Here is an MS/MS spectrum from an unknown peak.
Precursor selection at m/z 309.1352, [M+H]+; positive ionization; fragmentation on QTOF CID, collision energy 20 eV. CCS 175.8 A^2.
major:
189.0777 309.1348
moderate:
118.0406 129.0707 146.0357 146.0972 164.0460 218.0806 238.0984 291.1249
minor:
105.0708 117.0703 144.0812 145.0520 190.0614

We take [M+H]+, so the intact neutral weighs 309.1352 - 1.0073 = 308.1279 Da.
There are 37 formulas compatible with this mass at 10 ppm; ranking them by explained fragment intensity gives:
C17H16N4O2 +1.9 ppm, 100%
C15H21N2O3P -3.4 ppm, 100%
C10H13FN10O +6.9 ppm, 100%
C14H17FN4O3 -1.8 ppm, 97%
Tied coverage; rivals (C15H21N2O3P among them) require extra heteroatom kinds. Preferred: C17H16N4O2, +1.9 ppm, RDBE 12.
Peak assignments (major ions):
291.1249 C17H15N4O+, loss of water (H2O)
218.0806 C10H10N4O2+, loss of C7H7
189.0777 C9H9N4O+, loss of C8H8O
146.0972 C10H12N+, loss of C7H5N3O2
146.0357 C7H4N3O+, loss of C10H13NO
129.0707 C10H9+, loss of C7H8N4O2
118.0406 C6H4N3+, loss of C11H13NO2
Annotation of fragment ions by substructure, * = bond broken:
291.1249 *CCN(CC(*)c1ccccc1)C(=O)c1ccc2nc[nH]c2n1
218.0806 *CN(CCO*)C(=O)c1ccc2nc[nH]c2n1
146.0357 *C(=O)c1ccc2nc[nH]c2n1
118.0406 *c1ccc2nc[nH]c2n1
Note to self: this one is O=C(c1ccc2nc[nH]c2n1)N1CCOC(c2ccccc2)C1, C17H16N4O2.
